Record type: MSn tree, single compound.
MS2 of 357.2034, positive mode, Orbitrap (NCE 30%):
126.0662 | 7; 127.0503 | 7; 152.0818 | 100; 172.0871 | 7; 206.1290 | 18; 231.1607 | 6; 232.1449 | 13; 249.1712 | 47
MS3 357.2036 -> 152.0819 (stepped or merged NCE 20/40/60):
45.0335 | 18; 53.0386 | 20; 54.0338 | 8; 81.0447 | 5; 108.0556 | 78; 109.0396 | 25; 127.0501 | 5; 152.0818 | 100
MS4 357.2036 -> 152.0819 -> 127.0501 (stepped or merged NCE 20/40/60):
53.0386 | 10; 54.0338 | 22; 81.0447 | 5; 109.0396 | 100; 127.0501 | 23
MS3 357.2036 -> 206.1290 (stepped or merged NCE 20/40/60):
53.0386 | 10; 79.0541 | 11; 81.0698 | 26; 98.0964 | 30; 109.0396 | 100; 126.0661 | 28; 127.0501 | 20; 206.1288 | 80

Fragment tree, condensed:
C18H25N6O2+ -(C11H15N3O)-> C7H10N3O+
C18H25N6O2+ -(C7H9N3O)-> C11H16N3O+
Question: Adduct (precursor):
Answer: [M+H]+
Question: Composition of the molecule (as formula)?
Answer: C18H24N6O2
Question: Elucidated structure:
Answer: Cc1cn[nH]c1C(=O)N1CCN(C(=O)c2[nH]ncc2C)C2CCCCC21
